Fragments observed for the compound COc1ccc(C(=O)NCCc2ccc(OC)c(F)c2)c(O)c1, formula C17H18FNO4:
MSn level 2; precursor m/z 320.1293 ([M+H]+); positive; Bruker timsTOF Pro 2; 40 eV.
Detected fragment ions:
(151.0399 100)
(153.0718 40) C9H10FO+
(138.0484 20) C8H7FO+
(103.0550 9)
(95.0499 7)
(121.0456 4) C8H6F+
(123.0447 3)
(109.0456 3) C7H6F+
